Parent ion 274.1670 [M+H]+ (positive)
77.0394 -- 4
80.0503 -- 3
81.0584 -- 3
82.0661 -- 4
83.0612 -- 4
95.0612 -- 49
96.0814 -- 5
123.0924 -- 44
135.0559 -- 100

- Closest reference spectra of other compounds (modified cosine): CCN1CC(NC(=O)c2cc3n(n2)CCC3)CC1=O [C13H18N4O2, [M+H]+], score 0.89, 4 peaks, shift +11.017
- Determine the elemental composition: C14H19N5O
- Suggested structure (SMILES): CC(Cc1cnn(C)c1)NC(=O)c1cc2n(n1)CCC2
- Instrument: Bruker timsTOF Pro 2
- CE: 40 eV
- Collision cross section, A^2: 168.1
